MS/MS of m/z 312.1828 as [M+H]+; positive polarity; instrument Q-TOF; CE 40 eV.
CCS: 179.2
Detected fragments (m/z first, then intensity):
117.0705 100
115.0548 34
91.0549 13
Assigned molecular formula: C17H21N5O
Major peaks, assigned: 117.0705 C9H9+, 115.0548 C9H7+, 91.0549 C7H7+
Diagnostic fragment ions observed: 91.0549 = benzyl/tropylium
Structure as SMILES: NC(=O)c1ncn(C2CCCN(CC=Cc3ccccc3)C2)n1
